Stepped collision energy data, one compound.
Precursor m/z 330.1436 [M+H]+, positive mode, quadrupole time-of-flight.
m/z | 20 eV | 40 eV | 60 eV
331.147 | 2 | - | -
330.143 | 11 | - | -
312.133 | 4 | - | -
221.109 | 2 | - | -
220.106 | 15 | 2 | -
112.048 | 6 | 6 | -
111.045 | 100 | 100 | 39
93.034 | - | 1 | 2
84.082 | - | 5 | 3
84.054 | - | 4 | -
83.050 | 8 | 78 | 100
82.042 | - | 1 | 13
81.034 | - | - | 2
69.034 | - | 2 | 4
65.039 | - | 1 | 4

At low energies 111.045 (C6H7O2+) dominates the spectrum; 83.050 (C5H7O+) does so at high energies.
FRAGMENTS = 220.106 C9H13F3N3+, 111.045 C6H7O2+, 83.050 C5H7O+
FORMULA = C15H18F3N3O2
SMILES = OCc1ccc(CN2CCC(n3ccc(C(F)(F)F)n3)CC2)o1
